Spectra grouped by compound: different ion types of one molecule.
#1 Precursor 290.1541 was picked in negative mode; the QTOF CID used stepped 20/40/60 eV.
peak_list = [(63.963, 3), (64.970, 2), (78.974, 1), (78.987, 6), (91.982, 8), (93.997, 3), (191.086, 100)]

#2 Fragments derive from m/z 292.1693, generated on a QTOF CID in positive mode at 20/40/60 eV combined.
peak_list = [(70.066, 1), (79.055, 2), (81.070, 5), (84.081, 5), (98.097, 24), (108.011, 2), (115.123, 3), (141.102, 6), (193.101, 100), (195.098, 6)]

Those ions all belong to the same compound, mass 291.1614 from 290.1541 as [M-H]-; 291.1620 from 292.1693 as [M+H]+.
FORMULA: C12H25N3O3S
FRAGMENTS: from the [M+H]+ precursor, 193.101 C7H17N2O2S+; 141.102 C7H13N2O+; 98.097 C6H12N+; 84.081 C5H10N+; 81.070 C6H9+
SMILES: CCC(C)NC(=O)N1CCCCC1CNS(C)(=O)=O
